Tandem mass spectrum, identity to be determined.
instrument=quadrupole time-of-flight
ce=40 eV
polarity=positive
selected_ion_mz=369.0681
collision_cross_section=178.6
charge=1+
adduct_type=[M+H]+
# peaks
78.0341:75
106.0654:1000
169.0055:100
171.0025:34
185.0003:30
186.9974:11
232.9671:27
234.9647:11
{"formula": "C16H17ClN2O4S", "smiles": "CC(c1ccccn1)N(C)S(=O)(=O)c1cc2c(cc1Cl)OCCO2"}
